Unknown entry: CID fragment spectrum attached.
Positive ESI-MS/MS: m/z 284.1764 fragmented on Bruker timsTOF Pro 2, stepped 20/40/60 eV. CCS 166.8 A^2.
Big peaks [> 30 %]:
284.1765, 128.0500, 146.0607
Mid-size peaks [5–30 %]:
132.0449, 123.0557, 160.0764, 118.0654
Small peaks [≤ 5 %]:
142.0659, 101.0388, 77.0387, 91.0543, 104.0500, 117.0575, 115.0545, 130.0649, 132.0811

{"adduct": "[M+H]+", "formula": "C17H21N3O", "rdbe": "9", "groups": "amide, benzene ring, pyrazole", "smiles": "Cc1cc(C(=O)N2CCCC(C)c3ccccc32)n(C)n1"}
